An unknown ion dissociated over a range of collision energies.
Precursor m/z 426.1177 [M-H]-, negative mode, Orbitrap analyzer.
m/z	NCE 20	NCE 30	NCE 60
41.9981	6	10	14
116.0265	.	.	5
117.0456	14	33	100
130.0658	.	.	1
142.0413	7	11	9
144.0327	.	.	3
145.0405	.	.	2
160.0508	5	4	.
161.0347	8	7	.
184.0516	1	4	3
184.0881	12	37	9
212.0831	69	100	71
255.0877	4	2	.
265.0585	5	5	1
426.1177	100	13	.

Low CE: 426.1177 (C21H15F3N5O2-) most intense. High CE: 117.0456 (C7H5N2-) most intense.
FRAGMENTS: 212.0831 C12H10N3O-; 184.0881 C11H10N3-; 142.0413 C8H4N3-; 117.0456 C7H5N2-; 41.9981 CNO-
FORMULA: C21H16F3N5O2
NAME: 3-(2-{3-[3-(TRIFLUOROMETHYL)PHENYL]-1,2,4-OXADIAZOL-5-YL}PYRROLIDINE-1-CARBONYL)-1H-INDAZOLE
SMILES: c1(C2CCCN2C(=O)c2n[nH]c3ccccc23)nc(-c2cccc(C(F)(F)F)c2)no1
